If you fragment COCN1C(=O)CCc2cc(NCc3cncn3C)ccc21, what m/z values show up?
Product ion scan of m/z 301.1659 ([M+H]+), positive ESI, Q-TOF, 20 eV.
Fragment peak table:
83.061 : 31 (C4H7N2+) | 95.061 : 163 (C5H7N2+) | 145.077 : 38 (C9H9N2+) | 146.084 : 77 (C9H10N2+) | 187.087 : 26 (C11H11N2O+) |
241.146 : 772 (C14H17N4+) | 269.140 : 999 (C15H17N4O+) | 301.167 : 20 (C16H21N4O2+)
